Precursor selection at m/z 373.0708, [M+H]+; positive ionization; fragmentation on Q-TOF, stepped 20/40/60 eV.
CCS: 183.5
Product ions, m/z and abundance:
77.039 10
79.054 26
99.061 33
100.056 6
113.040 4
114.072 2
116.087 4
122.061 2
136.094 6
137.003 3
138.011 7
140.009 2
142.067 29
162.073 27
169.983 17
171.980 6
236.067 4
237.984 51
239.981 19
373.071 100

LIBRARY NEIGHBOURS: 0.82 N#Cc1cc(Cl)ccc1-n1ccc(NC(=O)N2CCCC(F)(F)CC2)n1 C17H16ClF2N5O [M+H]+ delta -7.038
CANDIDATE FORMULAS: C11H16F3N4O3PS (+0.6 ppm), C9H15Cl2FN8O3 (+1.9 ppm), C15H15ClF2N4OS (+3.2 ppm), C10H20F3O7PS (+4.2 ppm), C15H12F4N4OS (-8.8 ppm); 174 CHNOPSFCl formulas within 10 ppm
FORMULA: C15H15ClF2N4OS
NAME: N-[3-(2-chlorophenyl)-1,2,4-thiadiazol-5-yl]-4,4-difluoroazepane-1-carboxamide
SMILES: O=C(Nc1nc(-c2ccccc2Cl)ns1)N1CCCC(F)(F)CC1
